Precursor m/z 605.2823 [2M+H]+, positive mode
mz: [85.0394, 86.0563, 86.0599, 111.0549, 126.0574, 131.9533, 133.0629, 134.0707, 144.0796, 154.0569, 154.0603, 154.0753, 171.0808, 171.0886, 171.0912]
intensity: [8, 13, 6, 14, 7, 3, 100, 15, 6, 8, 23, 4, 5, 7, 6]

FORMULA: C15H18N4O3
FRAGMENTS: 171.0886 C6H11N4O2+; 154.0603 C6H8N3O2+; 133.0629 C9H9O+; 111.0549 C5H7N2O+; 86.0599 C4H8NO+
SMILES: COCCn1cc(C(=O)NC2CCc3c(O)cccc32)nn1
INSTRUMENT: Bruker timsTOF Pro 2
COLLISION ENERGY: 60 eV
CCS: 245.5
